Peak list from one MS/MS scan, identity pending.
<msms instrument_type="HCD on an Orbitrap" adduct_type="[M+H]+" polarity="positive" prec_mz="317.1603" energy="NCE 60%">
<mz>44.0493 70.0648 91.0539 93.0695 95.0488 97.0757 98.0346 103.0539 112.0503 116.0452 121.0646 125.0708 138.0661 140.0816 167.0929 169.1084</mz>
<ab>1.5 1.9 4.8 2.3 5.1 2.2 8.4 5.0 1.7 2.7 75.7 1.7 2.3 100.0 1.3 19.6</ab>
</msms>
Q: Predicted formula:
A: C16H20N4O3
Q: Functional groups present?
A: amide, phenol, benzene ring, piperidine
Q: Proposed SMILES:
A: Cc1ccc(CC(=O)N2CCCC(c3n[nH]c(=O)[nH]3)C2)cc1O
